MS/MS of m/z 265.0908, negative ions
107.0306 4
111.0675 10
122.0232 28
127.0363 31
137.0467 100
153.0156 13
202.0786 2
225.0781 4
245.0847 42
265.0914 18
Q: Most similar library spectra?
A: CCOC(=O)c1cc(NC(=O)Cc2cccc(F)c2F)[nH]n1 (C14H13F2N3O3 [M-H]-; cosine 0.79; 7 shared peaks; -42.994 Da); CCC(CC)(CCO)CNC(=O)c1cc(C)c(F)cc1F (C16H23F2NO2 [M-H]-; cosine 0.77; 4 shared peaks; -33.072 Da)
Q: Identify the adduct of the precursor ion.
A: [M-H]-
Q: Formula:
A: C12H12F2N4O
Q: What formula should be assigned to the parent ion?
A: C12H11F2N4O-
Q: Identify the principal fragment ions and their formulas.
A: 245.0847 C12H10FN4O-; 137.0467 C5H5N4O-; 127.0363 C7H5F2-
Q: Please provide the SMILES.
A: c1(CC(=O)Nc2nc(CC)n[nH]2)cccc(F)c1F
Q: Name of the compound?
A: 2-(2,3-difluorophenyl)-N-(3-ethyl-1H-1,2,4-triazol-5-yl)acetamide
Q: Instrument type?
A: Bruker timsTOF Pro 2
Q: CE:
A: stepped 20/40/60 eV
Q: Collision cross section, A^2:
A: 160.2
